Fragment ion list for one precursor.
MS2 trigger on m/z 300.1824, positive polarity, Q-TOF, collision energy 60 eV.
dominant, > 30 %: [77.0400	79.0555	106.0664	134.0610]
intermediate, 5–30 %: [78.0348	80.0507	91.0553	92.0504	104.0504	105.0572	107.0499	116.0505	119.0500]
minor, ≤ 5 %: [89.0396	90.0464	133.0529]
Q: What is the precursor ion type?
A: [M+H]+
Q: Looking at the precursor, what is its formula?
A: C16H22N5O+
Q: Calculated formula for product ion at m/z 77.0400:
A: C6H5+
Q: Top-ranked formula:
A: C16H21N5O
Q: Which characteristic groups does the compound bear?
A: amide, tertiary amine, benzene ring, piperidine
Q: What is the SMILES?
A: NC(=O)c1cccc(CN2CCCC(Cn3cncn3)C2)c1
Q: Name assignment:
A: 3-({3-[(1H-1,2,4-triazol-1-yl)methyl]piperidin-1-yl}methyl)benzamide
